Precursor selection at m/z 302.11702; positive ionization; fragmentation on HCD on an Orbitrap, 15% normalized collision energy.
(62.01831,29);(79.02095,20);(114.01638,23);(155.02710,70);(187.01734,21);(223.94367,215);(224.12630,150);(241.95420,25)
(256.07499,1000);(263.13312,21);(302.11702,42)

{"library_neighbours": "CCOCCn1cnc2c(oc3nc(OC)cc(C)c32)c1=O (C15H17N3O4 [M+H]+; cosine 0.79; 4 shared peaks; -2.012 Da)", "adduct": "[M+H]+", "formula": "C12H19N3O4S", "smiles": "CCOC(=O)c1c(S(=O)(=O)N2CCCC2)nn(C)c1C"}
